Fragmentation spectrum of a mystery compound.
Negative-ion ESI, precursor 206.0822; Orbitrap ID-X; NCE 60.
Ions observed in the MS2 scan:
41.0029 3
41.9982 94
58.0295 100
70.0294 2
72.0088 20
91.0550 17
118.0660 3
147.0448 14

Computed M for [M-H]-: 206.0822 + 1.0073 = 207.0895
The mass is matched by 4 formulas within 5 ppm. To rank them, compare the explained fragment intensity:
C11H13NO3 -0.3 ppm, 100%
C5H14N5O2P +4.7 ppm, 100%
C6H14ClN5O +3.8 ppm, 84%
C9H15F2NS +0.7 ppm, 7%
Tie-break: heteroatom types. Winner C11H13NO3 (-0.3 ppm, RDBE 6); runner-up C5H14N5O2P needs more element kinds.
Key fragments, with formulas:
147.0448 C9H7O2-, loss of C2H5NO
91.0550 C7H7-, loss of C4H5NO3
72.0088 C2H2NO2-, loss of C9H10O
58.0295 C2H4NO-, loss of C9H8O2
41.9982 CNO-, loss of C10H12O2; cyanate
Substructures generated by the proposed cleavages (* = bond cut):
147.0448 *C(Cc1ccccc1)C(=O)O
91.0550 *Cc1ccccc1
72.0088 *NC(*)C(=O)O
58.0295 *NC(C)=O
Anyone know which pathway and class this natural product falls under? Amino acids and Peptides; Small peptides; Dipeptides
Organisms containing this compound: Caenorhabditis elegans
Compound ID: N-Acetyl-DL-phenylalanine; molecular formula C11H13NO3; SMILES C(C)(=O)NC(Cc1ccccc1)C(=O)O
